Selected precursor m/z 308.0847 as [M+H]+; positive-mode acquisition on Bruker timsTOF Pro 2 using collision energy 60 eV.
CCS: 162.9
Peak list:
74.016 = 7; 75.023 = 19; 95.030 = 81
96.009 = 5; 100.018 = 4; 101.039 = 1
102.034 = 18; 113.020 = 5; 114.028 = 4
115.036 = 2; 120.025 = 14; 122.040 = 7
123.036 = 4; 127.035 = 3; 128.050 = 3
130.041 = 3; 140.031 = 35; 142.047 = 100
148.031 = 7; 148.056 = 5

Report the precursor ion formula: C14H12F2N3O3+
Determine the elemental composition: C14H11F2N3O3
DBE: 10
Q: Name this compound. N-[1-(2,6-difluorophenyl)-2-oxopyrrolidin-3-yl]-1,2-oxazole-3-carboxamide
In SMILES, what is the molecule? O=C(NC1CCN(c2c(F)cccc2F)C1=O)c1ccon1
